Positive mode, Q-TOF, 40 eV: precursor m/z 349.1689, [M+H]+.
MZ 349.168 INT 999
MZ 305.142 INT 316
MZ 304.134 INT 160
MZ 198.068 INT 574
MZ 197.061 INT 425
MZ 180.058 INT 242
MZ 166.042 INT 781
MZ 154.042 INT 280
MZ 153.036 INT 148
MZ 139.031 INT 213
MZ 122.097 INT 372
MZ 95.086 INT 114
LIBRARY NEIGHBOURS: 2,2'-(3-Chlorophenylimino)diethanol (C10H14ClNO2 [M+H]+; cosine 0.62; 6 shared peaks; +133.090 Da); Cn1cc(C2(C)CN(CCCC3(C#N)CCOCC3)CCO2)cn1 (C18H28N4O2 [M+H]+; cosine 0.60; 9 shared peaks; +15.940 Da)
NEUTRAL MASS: 348.1605
CANDIDATE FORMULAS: C19H25ClN2O2 (+3.4 ppm), C14H25FN4O3S (-4.4 ppm), C13H24N4O7 (-8.3 ppm), C19H22F2N2O2 (-9.5 ppm); 57 CHNOPSFCl formulas within 10 ppm
FORMULA: C19H25ClN2O2
SMILES: N#CC1(CCCN2CCOC(c3cccc(Cl)c3)C2)CCOCC1
